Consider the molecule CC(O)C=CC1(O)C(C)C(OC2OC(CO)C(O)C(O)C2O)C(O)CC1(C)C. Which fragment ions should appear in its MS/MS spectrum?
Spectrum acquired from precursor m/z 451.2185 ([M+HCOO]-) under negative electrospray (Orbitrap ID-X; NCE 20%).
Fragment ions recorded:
44.998; 79 <CHO2->
89.024; 20 <C3H5O3->
101.024; 11 <C4H5O3->
119.035; 14 <C4H7O4->
161.046; 16 <C6H9O5->
179.056; 35 <C6H11O6->
405.211; 100 <C19H33O9->
451.219; 13
